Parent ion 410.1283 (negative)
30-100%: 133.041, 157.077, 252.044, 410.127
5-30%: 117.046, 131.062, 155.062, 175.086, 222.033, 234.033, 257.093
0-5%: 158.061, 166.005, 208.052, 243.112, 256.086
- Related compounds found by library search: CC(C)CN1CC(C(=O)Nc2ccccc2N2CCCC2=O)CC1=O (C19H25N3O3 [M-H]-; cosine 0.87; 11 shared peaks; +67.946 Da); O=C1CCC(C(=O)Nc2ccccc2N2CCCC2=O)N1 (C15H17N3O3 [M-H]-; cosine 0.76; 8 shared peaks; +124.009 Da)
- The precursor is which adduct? [M-H]-
- Mass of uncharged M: 411.1350
- State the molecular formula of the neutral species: C22H22ClN3O3
- Which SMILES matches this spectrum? O=C(Nc1ccccc1N1CCCC1=O)C1CC(=O)N(Cc2ccccc2Cl)C1
- Instrument: Bruker timsTOF Pro 2
- Energy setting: 40 eV
- CCS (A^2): 193.4
